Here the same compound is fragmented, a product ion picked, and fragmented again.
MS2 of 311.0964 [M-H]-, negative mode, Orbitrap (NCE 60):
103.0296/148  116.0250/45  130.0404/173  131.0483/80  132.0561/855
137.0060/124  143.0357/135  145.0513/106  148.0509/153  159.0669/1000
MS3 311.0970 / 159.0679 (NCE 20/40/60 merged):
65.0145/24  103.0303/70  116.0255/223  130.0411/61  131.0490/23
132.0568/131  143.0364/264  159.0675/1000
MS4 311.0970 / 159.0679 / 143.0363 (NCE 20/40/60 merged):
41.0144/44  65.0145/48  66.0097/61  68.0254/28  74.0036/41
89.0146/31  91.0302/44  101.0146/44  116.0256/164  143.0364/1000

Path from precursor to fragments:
C16H15N4OS-, minus C8H8OS gives C8H7N4-, minus CH4 gives C7H3N4-
Question: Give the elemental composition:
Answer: C16H16N4OS
Question: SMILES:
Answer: CSc1ccc(C(O)CNc2ncnc3ncccc23)cc1
